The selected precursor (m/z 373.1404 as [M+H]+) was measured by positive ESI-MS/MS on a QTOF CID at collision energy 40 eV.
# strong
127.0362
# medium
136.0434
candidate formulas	C20H16N6O2 (-0.9 ppm), C17H22F2N2O3S (+3.2 ppm), C22H25ClOS (+4.5 ppm), C15H24F3O5P (+4.8 ppm), C14H29ClN2O3S2 (+6.2 ppm); 105 CHNOPSFCl formulas within 10 ppm
formula	C17H22F2N2O3S
fragments	136.0434 C4H10NO2S+; 127.0362 C7H5F2+
rdbe	7
smiles	O=C(N1CCS(=O)(=O)CC1)N(Cc1c(F)cccc1F)C1CCCC1
